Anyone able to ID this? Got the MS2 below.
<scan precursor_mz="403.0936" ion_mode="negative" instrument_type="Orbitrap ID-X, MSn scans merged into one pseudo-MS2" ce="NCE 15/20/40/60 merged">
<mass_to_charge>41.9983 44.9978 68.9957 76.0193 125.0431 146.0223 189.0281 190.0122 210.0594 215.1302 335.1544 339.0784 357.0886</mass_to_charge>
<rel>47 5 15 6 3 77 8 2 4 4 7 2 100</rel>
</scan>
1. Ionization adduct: [M+HCOO]-
2. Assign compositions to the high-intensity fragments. 357.0886 C16H16F3N2O2S-; 146.0223 C6H3F3N-; 41.9983 CNO-
3. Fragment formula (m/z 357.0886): C16H16F3N2O2S-
4. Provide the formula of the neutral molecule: C16H17F3N2O2S
5. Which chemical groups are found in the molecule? amide, alcohol, pyridine, thiophene, trifluoromethyl
6. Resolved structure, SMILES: O=C(NCCC(CCO)c1cccs1)c1ccc(C(F)(F)F)nc1
